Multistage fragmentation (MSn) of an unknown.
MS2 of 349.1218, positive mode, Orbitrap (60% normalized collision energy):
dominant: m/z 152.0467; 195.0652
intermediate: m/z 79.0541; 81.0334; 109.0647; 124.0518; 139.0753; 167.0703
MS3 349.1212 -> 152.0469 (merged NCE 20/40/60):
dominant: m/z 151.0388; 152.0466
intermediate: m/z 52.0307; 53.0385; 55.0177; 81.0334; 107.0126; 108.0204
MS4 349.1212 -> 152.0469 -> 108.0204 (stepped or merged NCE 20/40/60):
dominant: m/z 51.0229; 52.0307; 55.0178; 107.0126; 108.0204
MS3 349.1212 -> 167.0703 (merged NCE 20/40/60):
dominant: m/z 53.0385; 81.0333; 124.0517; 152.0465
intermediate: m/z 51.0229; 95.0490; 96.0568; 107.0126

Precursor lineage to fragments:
C17H21N2O4S+ -(C9H13N2OS)-> C8H8O3+ -(C2H4O)-> C6H4O2+
C17H21N2O4S+ -(C8H10N2OS)-> C9H11O3+
Q: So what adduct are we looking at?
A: [M+H]+
Q: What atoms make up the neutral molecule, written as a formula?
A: C17H20N2O4S
Q: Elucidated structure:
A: COc1cc(C(=O)Nc2nc3c(s2)CCCC3)cc(OC)c1OC
